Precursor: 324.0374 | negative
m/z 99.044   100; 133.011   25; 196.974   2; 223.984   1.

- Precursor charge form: [M-H]-
- Molecule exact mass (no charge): 325.0442
- Formulas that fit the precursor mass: C14H15NO4S2 (+1.3 ppm), C11H11ClF3N3O3 (+1.8 ppm), C6H15Cl2F2N7S (-2.5 ppm), C14H8ClN7O (-9.9 ppm); 80 CHNOPSFCl formulas within 10 ppm
- Molecular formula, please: C14H15NO4S2
- What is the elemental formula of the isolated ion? C14H14NO4S2-
- Assigned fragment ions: 133.011 C8H5S-; 99.044 C5H7O2-
- Putative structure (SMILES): CC1(C)CN(S(=O)(=O)c2csc3ccccc23)C1C(=O)O
- MS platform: Bruker timsTOF Pro 2
- CE: 40 eV
- Collision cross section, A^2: 172.1
